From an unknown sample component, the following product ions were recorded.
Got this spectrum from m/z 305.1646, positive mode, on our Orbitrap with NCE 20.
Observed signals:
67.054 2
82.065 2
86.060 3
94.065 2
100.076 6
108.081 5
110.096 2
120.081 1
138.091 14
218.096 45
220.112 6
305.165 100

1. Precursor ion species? [M+H]+
2. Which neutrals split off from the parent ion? C4H9NO (morpholine) to 218.096
3. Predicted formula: C20H20N2O
4. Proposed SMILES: C(#CCn1c2ccccc2c2ccccc21)CN1CCOCC1
5. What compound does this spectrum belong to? 4-(4-carbazol-9-ylbut-2-ynyl)morpholine
